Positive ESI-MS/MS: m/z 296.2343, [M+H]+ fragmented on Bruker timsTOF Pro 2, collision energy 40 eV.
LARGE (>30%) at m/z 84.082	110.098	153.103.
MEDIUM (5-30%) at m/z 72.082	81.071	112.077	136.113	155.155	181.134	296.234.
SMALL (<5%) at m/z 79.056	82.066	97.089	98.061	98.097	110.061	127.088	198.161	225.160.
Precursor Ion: C16H30N3O2+
Formula: C16H29N3O2
Rdbe: 4
Smiles: O=C(NC1CCC(O)CC1)N1CCC(N2CCCC2)CC1
